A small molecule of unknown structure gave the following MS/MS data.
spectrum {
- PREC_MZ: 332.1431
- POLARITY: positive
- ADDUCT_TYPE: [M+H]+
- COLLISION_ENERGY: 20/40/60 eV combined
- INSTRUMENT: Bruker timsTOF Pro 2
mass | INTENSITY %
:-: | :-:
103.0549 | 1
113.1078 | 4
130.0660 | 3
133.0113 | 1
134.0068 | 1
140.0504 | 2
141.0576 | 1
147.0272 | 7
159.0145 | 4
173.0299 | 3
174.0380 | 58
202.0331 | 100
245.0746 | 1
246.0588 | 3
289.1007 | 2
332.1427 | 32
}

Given [M+H]+, one obtains M = 332.1431 - 1.0073 = 331.1358 Da.
Within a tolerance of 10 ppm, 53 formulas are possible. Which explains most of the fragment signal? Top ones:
C8H23FN7O2PS +0.8 ppm, 91%
C11H20F3N3O5 +1.0 ppm, 93%
C17H21N3O2S +1.1 ppm, 97%
C10H24ClFN5O2P +5.5 ppm, 92%
C10H18FN9OS +5.8 ppm, 97%
Result: C17H21N3O2S (+1.1 ppm, RDBE 9). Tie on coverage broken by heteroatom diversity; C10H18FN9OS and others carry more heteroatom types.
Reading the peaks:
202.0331 C11H8NOS+, loss of C6H14N2O
174.0380 C10H8NS+, loss of C7H14N2O2
173.0299 C10H7NS+, loss of C7H15N2O2
159.0145 C9H5NS+, loss of C8H17N2O2
113.1078 C6H13N2+, loss of C11H9NO2S
Give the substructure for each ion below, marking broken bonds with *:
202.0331 *C(=O)c1ccc(-c2nc(C)cs2)cc1
174.0380 *c1ccc(-c2nc(C)cs2)cc1
173.0299 *c1ccc(-c2nc(C)cs2)cc1
159.0145 *c1ccc(-c2nc(*)cs2)cc1
Hence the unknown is Cc1csc(-c2ccc(C(=O)N3CCN(CCO)CC3)cc2)n1, corresponding to C17H21N3O2S.
